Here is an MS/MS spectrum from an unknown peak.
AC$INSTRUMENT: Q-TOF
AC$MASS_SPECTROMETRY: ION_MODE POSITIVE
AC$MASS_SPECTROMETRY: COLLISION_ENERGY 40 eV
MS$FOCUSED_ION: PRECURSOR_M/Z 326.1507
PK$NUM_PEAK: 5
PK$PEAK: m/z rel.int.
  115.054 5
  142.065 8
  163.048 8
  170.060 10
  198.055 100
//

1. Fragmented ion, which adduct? [M+H]+
2. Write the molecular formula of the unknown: C18H19N3O3
3. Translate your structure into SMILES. C1CN(C(=O)c2ncccc2Oc2ccccc2)CC1CC(N)=O
